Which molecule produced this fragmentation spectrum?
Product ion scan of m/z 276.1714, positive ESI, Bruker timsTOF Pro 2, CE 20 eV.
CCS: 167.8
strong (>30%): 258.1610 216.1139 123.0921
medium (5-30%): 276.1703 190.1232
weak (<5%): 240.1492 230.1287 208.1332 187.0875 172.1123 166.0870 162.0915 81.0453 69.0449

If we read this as [M+H]+, the neutral should be 276.1714 - 1.0073 = 275.1641 Da.
Candidates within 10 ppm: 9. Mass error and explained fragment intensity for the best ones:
C15H21N3O2 +2.7 ppm, 99%
C10H22ClN7 +5.8 ppm, 78%
C8H18FN9O +8.3 ppm, 81%
Peak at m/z 166.0870: consistent with C9H12NO2+ from C15H21N3O2, impossible for C8H18FN9O.
Best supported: C15H21N3O2, mass error +2.7 ppm, RDBE 7.
Peak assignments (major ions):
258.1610 C15H20N3O+, loss of water (H2O)
230.1287 C13H16N3O+, loss of C2H6O
190.1232 C12H16NO+, loss of C3H6N2O
123.0921 C7H11N2+, loss of C8H11NO2
81.0453 C4H5N2+, loss of C11H17NO2
Substructures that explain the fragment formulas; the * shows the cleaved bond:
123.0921 *C(C)CCn1cccn1
81.0453 *Cn1cccn1
Verdict: CC(CCn1cccn1)Nc1cc(CO)cc(CO)c1 (formula C15H21N3O2).
